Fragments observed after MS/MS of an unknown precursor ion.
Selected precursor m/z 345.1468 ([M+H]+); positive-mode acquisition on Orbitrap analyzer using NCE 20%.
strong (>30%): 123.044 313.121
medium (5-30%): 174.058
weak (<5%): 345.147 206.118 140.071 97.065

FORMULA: C15H24N2O5S
SMILES: COC1(CNC(=O)c2cc(C)oc2C)CCN(S(C)(=O)=O)CC1
